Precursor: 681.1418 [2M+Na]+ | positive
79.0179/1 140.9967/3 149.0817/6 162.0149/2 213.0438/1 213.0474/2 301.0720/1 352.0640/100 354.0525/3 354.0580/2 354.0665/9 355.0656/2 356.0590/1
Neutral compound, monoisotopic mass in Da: 329.0756. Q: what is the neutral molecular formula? C14H19NO4S2. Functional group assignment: amide, sulfone, thioether, benzene ring. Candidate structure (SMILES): O=S1(=O)CCC(N(C)C(=O)COc2ccc(SC)cc2)C1. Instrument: Bruker timsTOF Pro 2. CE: 60 eV. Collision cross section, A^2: 235.5.
